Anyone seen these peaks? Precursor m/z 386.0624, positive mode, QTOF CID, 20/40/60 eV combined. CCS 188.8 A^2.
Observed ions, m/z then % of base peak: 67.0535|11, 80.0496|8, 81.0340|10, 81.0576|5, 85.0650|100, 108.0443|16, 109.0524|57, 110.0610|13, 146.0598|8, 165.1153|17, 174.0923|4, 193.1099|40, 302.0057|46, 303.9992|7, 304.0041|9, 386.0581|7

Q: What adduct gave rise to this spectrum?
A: [M+H]+
Q: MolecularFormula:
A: C17H17ClFNO4S
Q: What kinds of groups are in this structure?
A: aniline nitrogen, sulfonamide, benzene ring, aryl fluoride, aryl chloride
Q: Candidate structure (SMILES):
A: O=S(=O)(Nc1cccc(OCC2CCCO2)c1)c1ccc(Cl)cc1F
